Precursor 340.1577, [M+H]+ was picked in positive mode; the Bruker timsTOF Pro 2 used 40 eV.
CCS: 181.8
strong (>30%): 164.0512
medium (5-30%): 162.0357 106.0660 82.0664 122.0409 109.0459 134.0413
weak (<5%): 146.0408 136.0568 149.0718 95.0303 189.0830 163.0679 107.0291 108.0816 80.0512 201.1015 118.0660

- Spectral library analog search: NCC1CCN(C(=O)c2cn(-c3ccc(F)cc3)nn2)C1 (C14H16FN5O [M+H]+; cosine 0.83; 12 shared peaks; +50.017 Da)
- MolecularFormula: C18H18FN5O
- SMILES: O=C(c1cn(-c2ccc(F)cc2)nn1)N1CCC(n2cccc2)CC1
